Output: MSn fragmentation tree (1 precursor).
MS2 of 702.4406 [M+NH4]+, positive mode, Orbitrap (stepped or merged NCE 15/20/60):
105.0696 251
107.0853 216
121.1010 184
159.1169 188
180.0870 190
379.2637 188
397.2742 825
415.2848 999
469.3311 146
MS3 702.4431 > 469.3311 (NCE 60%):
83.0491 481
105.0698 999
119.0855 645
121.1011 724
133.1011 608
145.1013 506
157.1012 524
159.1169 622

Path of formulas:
C36H64NO12+ -(C6H19NO8)-> C30H45O4+
Q: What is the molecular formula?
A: C36H60O12
Q: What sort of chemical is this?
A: Lipids and lipid-like molecules > Prenol lipids > Terpene glycosides
Q: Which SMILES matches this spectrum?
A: CC(CC(O)C(O)C(C)(C)O)C1CCC2(C)C3CCC4C(C)(C(=O)OC5OC(CO)C(O)C(O)C5O)C(O)CC(O)C45CC35CCC12C
